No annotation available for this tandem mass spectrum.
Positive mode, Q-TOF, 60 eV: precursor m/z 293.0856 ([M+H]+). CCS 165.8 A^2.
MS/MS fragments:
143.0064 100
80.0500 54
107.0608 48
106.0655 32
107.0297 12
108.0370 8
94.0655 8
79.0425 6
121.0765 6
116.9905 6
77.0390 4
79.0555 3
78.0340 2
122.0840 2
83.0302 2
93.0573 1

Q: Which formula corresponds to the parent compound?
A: C15H14ClFN2O
Q: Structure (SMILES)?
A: CC(NC(=O)Cc1c(F)cccc1Cl)c1ccncc1
Q: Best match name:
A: 2-(2-chloro-6-fluorophenyl)-N-[1-(pyridin-4-yl)ethyl]acetamide
